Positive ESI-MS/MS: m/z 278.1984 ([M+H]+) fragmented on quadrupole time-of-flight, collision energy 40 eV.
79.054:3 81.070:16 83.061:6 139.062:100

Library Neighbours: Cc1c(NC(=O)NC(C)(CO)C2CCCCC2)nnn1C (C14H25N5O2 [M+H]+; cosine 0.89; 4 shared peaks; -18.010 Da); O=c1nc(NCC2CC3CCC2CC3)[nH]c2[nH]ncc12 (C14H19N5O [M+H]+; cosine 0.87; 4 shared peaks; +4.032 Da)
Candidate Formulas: C14H23N5O (+3.1 ppm), C13H27NO5 (+7.9 ppm), C11H27N5OS (-9.0 ppm); 7 CHNOPSFCl formulas within 10 ppm
Formula: C14H23N5O
Fragments: 139.062 C5H7N4O+, 83.061 C4H7N2+, 81.070 C6H9+, 79.054 C6H7+
Groups: urea
Smiles: Cc1c(NC(=O)NC2CC2C2CCCCC2)nnn1C
